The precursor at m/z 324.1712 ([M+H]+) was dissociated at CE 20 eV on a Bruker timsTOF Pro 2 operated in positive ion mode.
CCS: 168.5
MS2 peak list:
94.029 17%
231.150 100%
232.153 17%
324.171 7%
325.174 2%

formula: C19H21N3O2
precursor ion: C19H22N3O2+
fragments: 231.150 C14H19N2O+, 94.029 C5H4NO+
smiles: N1(C(=O)c2cc[nH]c2)CC(CCN2CCCC2=O)c2ccccc21
